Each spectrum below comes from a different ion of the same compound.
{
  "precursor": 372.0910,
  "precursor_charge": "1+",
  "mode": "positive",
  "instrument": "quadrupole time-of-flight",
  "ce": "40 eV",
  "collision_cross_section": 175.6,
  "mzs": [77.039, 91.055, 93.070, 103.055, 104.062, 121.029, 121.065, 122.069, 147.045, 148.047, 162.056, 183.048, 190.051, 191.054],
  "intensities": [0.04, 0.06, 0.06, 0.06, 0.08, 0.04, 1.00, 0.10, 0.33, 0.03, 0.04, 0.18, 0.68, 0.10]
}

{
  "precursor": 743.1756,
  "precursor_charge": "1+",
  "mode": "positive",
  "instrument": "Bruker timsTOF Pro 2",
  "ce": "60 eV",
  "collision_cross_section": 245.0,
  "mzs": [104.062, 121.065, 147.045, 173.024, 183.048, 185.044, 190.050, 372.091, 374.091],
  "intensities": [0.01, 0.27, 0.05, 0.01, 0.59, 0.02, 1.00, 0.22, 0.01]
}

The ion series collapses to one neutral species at 371.0837 from 372.0910 as [M+H]+, 371.0842 from 743.1756 as [2M+H]+.
1. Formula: C19H17NO5S
2. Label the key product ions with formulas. from the [M+H]+ precursor, 190.051 C10H8NO3+; 183.048 C9H11O2S+; 147.045 C9H7O2+; 104.062 C8H8+; 91.055 C7H7+
3. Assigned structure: CC(NC(=O)c1cc(=O)c2ccccc2o1)c1ccc(S(C)(=O)=O)cc1
